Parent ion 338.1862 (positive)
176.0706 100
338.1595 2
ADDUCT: [M+H]+
FORMULA: C20H23N3O2
FRAGMENTS: 176.0706 C10H10NO2+
SMILES: CC(=O)Nc1cc(C(=O)N2CCN(c3ccccc3)CC2)ccc1C
INSTRUMENT: Orbitrap ID-X
COLLISION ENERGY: NCE 30%
